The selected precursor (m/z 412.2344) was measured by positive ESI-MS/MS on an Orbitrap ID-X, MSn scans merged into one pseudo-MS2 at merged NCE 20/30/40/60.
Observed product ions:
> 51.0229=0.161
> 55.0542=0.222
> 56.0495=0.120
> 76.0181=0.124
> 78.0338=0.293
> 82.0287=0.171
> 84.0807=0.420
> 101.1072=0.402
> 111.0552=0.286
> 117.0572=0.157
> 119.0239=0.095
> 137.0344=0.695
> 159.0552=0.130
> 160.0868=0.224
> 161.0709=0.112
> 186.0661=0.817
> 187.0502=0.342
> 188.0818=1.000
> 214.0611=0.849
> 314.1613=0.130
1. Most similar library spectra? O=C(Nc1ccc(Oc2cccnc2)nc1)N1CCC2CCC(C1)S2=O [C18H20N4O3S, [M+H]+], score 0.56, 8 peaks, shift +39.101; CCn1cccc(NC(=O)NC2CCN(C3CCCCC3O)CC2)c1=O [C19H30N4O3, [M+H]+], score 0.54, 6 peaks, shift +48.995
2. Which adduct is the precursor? [M+H]+
3. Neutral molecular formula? C22H29N5O3
4. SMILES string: CCC(CC)C(=O)N1CCC(NC(=O)Nc2ccc(Oc3cccnc3)nc2)CC1
